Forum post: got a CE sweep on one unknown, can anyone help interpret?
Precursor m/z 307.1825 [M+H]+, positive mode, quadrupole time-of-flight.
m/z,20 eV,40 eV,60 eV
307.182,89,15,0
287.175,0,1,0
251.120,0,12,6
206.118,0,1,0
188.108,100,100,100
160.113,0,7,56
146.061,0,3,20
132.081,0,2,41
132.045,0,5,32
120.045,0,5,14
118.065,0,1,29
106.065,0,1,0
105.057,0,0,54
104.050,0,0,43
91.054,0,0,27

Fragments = 251.120 C13H16FN2O2+; 146.061 C6H9FNO2+; 132.081 C9H10N+; 132.045 C8H6NO+; 120.045 C7H6NO+; 118.065 C8H8N+; 105.057 C7H7N+; 104.050 C7H6N+
Formula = C17H23FN2O2
Smiles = O=C(c1ccc(N2CCCCC2)cc1)N1CC(F)CC1CO
